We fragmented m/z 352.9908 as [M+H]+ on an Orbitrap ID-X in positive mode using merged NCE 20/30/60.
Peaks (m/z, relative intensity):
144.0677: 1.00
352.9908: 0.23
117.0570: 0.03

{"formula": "C15H10Cl2N2O2S", "fragments": "144.0677 C9H8N2+", "smiles": "O=S(=O)(Nc1cccc2cccnc12)c1ccc(Cl)c(Cl)c1"}
